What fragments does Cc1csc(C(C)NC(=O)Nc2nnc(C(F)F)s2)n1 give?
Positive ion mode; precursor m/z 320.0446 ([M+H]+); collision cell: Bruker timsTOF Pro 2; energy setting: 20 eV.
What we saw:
strong (>30%): 126.038 169.044
medium (5-30%): 143.065 320.045
weak (<5%): 177.989
